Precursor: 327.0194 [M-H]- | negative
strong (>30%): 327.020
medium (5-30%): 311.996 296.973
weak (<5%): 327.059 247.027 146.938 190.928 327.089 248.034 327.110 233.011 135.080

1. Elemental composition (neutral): C13H13ClN2O4S
2. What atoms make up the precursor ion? C13H12ClN2O4S-
3. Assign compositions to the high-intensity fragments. 311.996 C12H9ClN2O4S-, 296.973 C11H6ClN2O4S-
4. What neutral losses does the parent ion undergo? CH3 (a methyl radical) to 311.996
5. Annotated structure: COc1ccc(OC)c(NS(=O)(=O)c2ccc(Cl)nc2)c1
6. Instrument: Orbitrap ID-X
7. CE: 20% (normalized)
